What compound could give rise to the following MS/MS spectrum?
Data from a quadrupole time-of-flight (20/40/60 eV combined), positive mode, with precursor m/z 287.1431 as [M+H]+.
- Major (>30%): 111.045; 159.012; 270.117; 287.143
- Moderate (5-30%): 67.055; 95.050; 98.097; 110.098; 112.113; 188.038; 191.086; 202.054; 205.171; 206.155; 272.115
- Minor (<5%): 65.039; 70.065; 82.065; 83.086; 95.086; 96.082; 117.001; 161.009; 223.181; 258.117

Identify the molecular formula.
C13H22N2O3S
Anyone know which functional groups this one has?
primary amine, sulfonamide, piperidine, furan
Molecular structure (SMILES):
Cc1cc(S(=O)(=O)N2CCCC(C)C2CN)c(C)o1
